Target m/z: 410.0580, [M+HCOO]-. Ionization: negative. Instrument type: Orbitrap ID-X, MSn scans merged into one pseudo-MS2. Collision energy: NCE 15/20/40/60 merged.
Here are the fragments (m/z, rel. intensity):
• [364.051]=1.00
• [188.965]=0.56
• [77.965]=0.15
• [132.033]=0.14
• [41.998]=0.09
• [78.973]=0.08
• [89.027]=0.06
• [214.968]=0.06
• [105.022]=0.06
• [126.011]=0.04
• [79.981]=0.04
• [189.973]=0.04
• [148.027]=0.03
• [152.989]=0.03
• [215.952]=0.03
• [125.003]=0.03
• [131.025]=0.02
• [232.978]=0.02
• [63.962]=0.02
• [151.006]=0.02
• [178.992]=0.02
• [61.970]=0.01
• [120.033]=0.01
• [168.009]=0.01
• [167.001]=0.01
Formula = C16H16ClN3O3S
Name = Indapamide
Smiles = CC1Cc2ccccc2N1NC(=O)c1ccc(Cl)c(S(N)(=O)=O)c1
